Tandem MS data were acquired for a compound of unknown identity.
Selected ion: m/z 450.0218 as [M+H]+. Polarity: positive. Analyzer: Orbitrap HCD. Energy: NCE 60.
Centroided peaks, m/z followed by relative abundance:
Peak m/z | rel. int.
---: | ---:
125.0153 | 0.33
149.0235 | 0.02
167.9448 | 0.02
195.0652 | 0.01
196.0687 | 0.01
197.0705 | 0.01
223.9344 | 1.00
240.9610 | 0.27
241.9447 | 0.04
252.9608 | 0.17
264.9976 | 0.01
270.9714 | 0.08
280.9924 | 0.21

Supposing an [M+H]+ ion, M works out to 450.0218 - 1.0073 = 449.0145 Da.
The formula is C19H17BrClN3O3 (+0.8 ppm, RDBE 12).
Fragments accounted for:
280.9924 C11H10BrN2O2+, loss of C8H8ClNO
252.9608 C9H6BrN2O2+, loss of C10H12ClNO
240.9610 C8H6BrN2O2+, loss of C11H12ClNO
223.9344 C8H3BrNO2+, loss of C11H15ClN2O
125.0153 C7H6Cl+, loss of C12H12BrN3O3; chlorobenzyl
Observed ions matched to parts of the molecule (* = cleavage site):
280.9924 *CCCn1c(=O)[nH]c2ccc(Br)cc2c1=O
252.9608 *Cn1c(=O)[nH]c2ccc(Br)cc2c1=O
240.9610 *n1c(=O)[nH]c2ccc(Br)cc2c1=O
125.0153 *Cc1cccc(Cl)c1
The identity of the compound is O=C(CCCn1c(=O)[nH]c2ccc(Br)cc2c1=O)NCc1cccc(Cl)c1, formula C19H17BrClN3O3.
